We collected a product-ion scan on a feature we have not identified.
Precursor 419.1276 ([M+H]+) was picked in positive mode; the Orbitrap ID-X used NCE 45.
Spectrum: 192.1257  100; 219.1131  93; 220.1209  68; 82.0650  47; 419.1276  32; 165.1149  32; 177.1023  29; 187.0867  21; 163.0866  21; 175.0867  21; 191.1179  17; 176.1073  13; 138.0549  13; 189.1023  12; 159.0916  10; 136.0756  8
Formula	C20H22N2O6S
Smiles	c1cc(S(=O)(=O)Nc2ccc(N3CCCCC3=O)c(OC)c2)cc2c1OCCO2
